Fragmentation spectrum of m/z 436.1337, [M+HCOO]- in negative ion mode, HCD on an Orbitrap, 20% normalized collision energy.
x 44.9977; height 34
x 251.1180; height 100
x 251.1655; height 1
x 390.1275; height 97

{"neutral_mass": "391.1354", "candidate_formulas": "C16H20F3N3O5 (0.0 ppm), C22H21N3O2S (+0.1 ppm), C14H25N5O4S2 (+1.8 ppm); 64 CHNOPSFCl formulas within 5 ppm", "formula": "C22H21N3O2S", "fragments": "390.1275 C22H20N3O2S-, 251.1180 C16H15N2O-", "smiles": "O=C(NCc1cccs1)Nc1ccc2c(c1)N(C(=O)c1ccccc1)CCC2"}
